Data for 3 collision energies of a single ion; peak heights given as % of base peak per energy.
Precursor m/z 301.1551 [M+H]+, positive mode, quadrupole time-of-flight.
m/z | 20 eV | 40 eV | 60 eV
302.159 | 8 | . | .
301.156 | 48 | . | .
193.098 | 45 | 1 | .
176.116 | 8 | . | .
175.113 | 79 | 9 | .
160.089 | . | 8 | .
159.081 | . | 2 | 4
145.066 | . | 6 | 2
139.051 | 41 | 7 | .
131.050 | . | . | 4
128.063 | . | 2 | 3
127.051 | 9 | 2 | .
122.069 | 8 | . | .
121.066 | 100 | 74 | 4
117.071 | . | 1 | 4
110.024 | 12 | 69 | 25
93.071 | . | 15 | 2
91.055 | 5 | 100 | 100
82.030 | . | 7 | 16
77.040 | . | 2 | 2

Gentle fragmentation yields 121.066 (C8H9O+) as the main ion, while stronger fragmentation makes 91.055 (C7H7+) the main ion.
Give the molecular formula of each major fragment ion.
193.098 C10H13N2O2+; 175.113 C12H15O+; 139.051 C6H7N2O2+; 121.066 C8H9O+; 110.024 C5H4NO2+; 93.071 C7H9+; 91.055 C7H7+; 82.030 C4H4NO+
Assigned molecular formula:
C17H20N2O3
SMILES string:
COc1ccccc1CC1CCCN1C(=O)c1cc(C)no1
